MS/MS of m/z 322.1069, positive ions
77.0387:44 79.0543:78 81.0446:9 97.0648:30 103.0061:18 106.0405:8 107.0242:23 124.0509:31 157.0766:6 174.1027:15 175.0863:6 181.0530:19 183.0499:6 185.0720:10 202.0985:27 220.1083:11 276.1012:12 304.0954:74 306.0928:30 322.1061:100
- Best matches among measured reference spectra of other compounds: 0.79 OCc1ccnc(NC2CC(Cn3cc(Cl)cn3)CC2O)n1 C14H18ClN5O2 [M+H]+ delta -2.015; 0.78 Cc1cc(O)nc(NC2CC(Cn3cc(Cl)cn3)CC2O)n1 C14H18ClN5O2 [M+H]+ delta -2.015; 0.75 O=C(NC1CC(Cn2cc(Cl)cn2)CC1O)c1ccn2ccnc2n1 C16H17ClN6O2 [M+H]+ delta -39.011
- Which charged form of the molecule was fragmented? [M+H]+
- Deduce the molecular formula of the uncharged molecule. C14H16ClN5O2
- Peak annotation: 304.0954 C14H15ClN5O+; 124.0509 C5H6N3O+; 97.0648 C6H9O+; 79.0543 C6H7+; 77.0387 C6H5+
- Which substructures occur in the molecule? amide; alcohol; pyrazole; aryl chloride
- Identify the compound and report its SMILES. O=C(NC1CC(Cn2cc(Cl)cn2)CC1O)c1ccnnc1
- Title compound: rac-N-[(1R,2R)-4-[(4-chloro-1H-pyrazol-1-yl)methyl]-2-hydroxycyclopentyl]pyridazine-4-carboxamide
- MS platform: Bruker timsTOF Pro 2
- CE: stepped 20/40/60 eV
- CCS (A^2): 176.4
